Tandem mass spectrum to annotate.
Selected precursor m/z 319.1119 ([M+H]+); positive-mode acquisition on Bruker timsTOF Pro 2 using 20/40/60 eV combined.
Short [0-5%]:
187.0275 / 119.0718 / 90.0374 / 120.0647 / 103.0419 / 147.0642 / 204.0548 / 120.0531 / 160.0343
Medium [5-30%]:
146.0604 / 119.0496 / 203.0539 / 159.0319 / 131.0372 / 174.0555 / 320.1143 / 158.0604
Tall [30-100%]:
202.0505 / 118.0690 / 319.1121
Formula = C16H18N2O3S
Smiles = COc1ccc2c(O)c(C(=O)N3CCCSCC3)cnc2c1
Name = 7-methoxy-3-(1,4-thiazepane-4-carbonyl)quinolin-4-ol
